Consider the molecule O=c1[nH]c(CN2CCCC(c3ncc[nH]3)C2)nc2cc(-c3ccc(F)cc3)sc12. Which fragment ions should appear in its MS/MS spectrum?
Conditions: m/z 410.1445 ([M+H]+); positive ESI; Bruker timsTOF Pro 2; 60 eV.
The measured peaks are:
95.061:100 96.081:16[C6H10N+] 107.061:2[C6H7N2+] 119.061:3 121.077:20 135.093:6 136.088:6 149.096:2 164.119:58 232.024:4
Ion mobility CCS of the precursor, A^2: 200.1
